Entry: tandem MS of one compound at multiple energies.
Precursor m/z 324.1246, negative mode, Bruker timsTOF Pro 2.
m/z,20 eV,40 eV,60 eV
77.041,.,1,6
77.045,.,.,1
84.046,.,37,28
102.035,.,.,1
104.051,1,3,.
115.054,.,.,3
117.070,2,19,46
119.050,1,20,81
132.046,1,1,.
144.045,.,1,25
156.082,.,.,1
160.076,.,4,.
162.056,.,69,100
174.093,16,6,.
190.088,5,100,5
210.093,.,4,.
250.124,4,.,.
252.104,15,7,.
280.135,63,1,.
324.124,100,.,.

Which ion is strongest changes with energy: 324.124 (C19H18NO4-) at the low end, 162.056 (C9H8NO2-) at the high end.
adduct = [M-H]-
fragments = 280.135 C18H18NO2-, 252.104 C16H14NO2-, 190.088 C11H12NO2-, 174.093 C11H12NO-, 162.056 C9H8NO2-, 144.045 C9H6NO-, 119.050 C8H7O-, 117.070 C9H9-
formula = C19H19NO4
smiles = O=C(O)c1ccc(CNC(=O)C2CCOC2c2ccccc2)cc1
